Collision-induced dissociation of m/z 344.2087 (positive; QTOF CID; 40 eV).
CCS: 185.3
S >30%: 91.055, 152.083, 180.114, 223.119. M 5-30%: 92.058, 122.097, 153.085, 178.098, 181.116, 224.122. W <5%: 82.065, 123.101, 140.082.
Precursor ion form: [M+H]+
Mass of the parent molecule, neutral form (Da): 343.2008
Anyone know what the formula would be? C18H25N5O2
Give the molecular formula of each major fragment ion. 180.114 C9H14N3O+, 152.083 C7H10N3O+, 91.055 C7H7+
Rings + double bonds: 9
SMILES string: CN(Cc1ccccc1)C(=O)NCCCn1nc2n(c1=O)CCCC2
Substance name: 1-benzyl-1-methyl-3-(3-{3-oxo-2H,3H,5H,6H,7H,8H-[1,2,4]triazolo[4,3-a]pyridin-2-yl}propyl)urea
